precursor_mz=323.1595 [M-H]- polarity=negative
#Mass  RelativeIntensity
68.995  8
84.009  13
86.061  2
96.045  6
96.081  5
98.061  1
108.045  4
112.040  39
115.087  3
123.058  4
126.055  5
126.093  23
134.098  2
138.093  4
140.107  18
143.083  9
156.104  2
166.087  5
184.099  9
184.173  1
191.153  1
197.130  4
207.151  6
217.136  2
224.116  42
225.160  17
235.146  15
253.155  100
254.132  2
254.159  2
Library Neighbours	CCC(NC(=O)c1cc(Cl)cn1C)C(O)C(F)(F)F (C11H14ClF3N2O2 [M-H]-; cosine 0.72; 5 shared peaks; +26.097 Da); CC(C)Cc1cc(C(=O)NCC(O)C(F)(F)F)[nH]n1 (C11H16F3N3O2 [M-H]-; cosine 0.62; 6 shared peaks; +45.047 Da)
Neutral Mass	324.1661
Formula	C14H23F3N2O3
Fragments	253.155 C13H21N2O3-, 224.116 C11H16N2O3-, 140.107 C8H14NO-, 126.093 C7H12NO-, 112.040 C5H6NO2-
Rdbe	3
Smiles	CCC(NC(=O)CN1CCCCCCC1=O)C(O)C(F)(F)F
Name	2-(2-oxoazocan-1-yl)-N-(1,1,1-trifluoro-2-hydroxypentan-3-yl)acetamide
Instrument	Bruker timsTOF Pro 2
Collision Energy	40 eV
Ccs	171.0
